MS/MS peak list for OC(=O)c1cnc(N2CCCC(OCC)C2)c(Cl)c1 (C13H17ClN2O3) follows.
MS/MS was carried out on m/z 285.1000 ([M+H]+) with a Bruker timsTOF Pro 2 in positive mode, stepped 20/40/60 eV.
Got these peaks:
111.996 41
155.986 90
165.022 77
167.002 24
175.051 68
182.996 20
185.012 258
197.012 55
211.028 344
239.060 999
285.101 205
